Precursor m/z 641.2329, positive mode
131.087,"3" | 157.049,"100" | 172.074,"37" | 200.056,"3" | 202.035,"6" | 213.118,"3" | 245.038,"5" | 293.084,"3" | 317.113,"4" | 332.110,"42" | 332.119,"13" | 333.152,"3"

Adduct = [2M+Na]+
Formula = C16H15N5O2
Fragments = 200.056 C9H6N5O+, 172.074 C9H11NNaO+, 157.049 C6H6N4Na+
Smiles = O=C(Nc1nc2ccccn2n1)NC1c2ccccc2CC1O
Instrument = Bruker timsTOF Pro 2
Collision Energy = 60 eV
Ccs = 258.4
